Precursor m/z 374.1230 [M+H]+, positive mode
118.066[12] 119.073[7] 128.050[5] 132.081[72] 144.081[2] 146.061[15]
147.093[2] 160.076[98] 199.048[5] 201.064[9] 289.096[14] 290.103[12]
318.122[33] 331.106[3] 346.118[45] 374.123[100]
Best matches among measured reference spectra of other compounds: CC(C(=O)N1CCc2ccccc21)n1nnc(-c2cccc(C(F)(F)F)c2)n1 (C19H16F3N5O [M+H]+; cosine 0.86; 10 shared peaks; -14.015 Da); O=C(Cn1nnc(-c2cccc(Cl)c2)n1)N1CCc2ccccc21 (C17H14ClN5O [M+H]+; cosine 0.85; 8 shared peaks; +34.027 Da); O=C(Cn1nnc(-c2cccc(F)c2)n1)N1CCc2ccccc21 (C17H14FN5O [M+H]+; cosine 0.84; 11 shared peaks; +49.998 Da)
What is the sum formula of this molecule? C18H14F3N5O
Best-matching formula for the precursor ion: C18H15F3N5O+
Which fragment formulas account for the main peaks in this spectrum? 290.103 C16H12N5O+, 160.076 C10H10NO+, 146.061 C9H8NO+, 132.081 C9H10N+
Precursor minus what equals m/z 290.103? C2H3F3
2D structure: O=C(Cn1nnc(-c2cccc(C(F)(F)F)c2)n1)N1CCc2ccccc21
Instrument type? Bruker timsTOF Pro 2
Energy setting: 20 eV
CCS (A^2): 192.0
